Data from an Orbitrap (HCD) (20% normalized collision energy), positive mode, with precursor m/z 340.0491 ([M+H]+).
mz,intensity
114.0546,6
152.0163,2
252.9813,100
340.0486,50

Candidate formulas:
C12H15F2NO4S2 (+2.3 ppm), C16H15Cl2NO3 (-3.2 ppm), C8H14F4N3O3PS (-3.4 ppm); 50 CHNOPSFCl formulas within 5 ppm
State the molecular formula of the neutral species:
C16H15Cl2NO3
What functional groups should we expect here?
amide; benzene ring; morpholine; furan; aryl chloride
Elucidated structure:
Cc1oc(-c2ccc(Cl)cc2Cl)cc1C(=O)N1CCOCC1
Title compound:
(5-(2,4-dichlorophenyl)-2-methylfuran-3-yl)(morpholino)methanone
